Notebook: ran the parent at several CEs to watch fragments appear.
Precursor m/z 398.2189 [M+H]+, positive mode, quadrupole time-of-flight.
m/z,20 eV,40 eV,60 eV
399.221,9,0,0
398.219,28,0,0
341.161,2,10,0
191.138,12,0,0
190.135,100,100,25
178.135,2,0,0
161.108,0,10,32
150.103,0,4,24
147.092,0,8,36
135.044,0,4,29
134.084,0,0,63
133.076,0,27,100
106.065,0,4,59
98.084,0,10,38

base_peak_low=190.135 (C11H16N3+); base_peak_high=133.076 (C8H9N2+)
What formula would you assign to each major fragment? 341.161 C18H21N4O3+; 190.135 C11H16N3+; 161.108 C10H13N2+; 150.103 C8H12N3+; 147.092 C9H11N2+; 135.044 C8H7O2+; 134.084 C8H10N2+; 133.076 C8H9N2+. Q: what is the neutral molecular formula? C21H27N5O3. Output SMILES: COc1cccc(C(=O)NCC(=O)NCc2ccc(N3CCN(C)CC3)nc2)c1. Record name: 2-[(3-methoxyphenyl)formamido]-N-{[6-(4-methylpiperazin-1-yl)pyridin-3-yl]methyl}acetamide.
